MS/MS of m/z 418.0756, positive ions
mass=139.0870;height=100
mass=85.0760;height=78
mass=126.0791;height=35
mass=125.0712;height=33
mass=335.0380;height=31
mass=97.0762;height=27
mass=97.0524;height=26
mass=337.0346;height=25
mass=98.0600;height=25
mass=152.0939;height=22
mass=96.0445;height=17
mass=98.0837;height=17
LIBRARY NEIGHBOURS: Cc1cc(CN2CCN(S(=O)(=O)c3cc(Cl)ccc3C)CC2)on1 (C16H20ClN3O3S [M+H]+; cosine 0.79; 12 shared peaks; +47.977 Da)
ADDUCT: [M+H]+
NEUTRAL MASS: 417.0681
FORMULA: C17H21Cl2N3O3S
FRAGMENTS: 139.0870 C7H11N2O+, 126.0791 C6H10N2O+, 85.0760 C4H9N2+
SMILES: Cc1cc(CN2CCN(S(=O)(=O)c3c(C)c(Cl)cc(C)c3Cl)CC2)on1
INSTRUMENT: Bruker timsTOF Pro 2
COLLISION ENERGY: 40 eV
CCS: 194.1
